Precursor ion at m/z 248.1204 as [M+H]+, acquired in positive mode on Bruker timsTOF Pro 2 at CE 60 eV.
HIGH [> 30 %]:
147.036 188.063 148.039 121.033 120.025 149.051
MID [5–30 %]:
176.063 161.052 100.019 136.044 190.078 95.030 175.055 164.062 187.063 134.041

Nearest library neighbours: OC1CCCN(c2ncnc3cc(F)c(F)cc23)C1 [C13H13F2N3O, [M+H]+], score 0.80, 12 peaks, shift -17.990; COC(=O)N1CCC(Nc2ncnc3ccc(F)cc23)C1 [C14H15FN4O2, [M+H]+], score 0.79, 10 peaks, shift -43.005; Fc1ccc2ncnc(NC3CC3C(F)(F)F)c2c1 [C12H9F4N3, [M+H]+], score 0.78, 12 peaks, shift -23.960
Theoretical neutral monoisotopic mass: 247.1121
Top-ranked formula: C13H14FN3O
Assigned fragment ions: 188.063 C10H7FN3+; 176.063 C9H7FN3+; 161.052 C9H6FN2+; 149.051 C8H6FN2+; 147.036 C8H4FN2+
Connectivity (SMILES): OCC1CCCN1c1ncnc2ccc(F)cc12
